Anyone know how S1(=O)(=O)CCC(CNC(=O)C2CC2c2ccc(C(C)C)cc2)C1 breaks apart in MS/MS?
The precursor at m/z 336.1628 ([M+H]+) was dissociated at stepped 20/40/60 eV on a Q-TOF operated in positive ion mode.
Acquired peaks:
INTENSE [above 30% of base peak]: 145.0653 [C10H9O+], 127.0547 [C10H7+]
MODERATE [5-30%]: 117.0703 [C9H9+], 115.0546 [C9H7+], 187.1127 [C13H15O+], 336.1627 [C18H26NO3S+]
FAINT [below 5%]: 91.0546 [C7H7+]
